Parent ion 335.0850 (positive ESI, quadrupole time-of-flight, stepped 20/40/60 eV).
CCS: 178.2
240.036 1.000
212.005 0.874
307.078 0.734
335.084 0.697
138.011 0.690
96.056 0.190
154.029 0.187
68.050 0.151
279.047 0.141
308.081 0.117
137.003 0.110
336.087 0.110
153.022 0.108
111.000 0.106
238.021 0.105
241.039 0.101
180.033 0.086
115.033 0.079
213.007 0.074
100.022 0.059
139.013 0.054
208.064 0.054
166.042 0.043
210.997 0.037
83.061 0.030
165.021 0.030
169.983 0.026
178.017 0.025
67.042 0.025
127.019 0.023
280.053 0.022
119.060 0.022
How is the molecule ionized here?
[M+H]+
What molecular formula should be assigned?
C14H15ClN6S
Give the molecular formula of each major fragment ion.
240.036 C10H11ClN3S+; 238.021 C10H9ClN3S+; 212.005 C8H7ClN3S+; 210.997 C8H6ClN3S+; 208.064 C10H11ClN3+; 180.033 C6H6N5S+; 111.000 C6H4Cl+; 96.056 C4H6N3+
Title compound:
3-(3-chlorophenyl)-4-ethyl-5-{[2-(1H-1,2,3-triazol-4-yl)ethyl]sulfanyl}-4H-1,2,4-triazole
What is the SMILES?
CCn1c(SCCc2c[nH]nn2)nnc1-c1cccc(Cl)c1
